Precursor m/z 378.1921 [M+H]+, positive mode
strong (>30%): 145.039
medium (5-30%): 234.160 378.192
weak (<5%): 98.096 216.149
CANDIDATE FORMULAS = C13H24F5N5O2 (-0.5 ppm), C21H23N5O2 (-0.9 ppm), C10H28FN7O5S (-2.2 ppm), C18H32FNO2S2 (-2.7 ppm), C10H26ClF2N9O2 (-4.7 ppm); 30 CHNOPSFCl formulas within 5 ppm
FORMULA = C21H23N5O2
FRAGMENTS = 234.160 C13H20N3O+, 145.039 C8H5N2O+, 98.096 C6H12N+
RDBE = 13
SMILES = O=C(c1ccc2nc[nH]c2c1)N1CCC(Cn2nc3c(cc2=O)CCC3)CC1
INSTRUMENT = Orbitrap ID-X
COLLISION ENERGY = 30% (normalized)
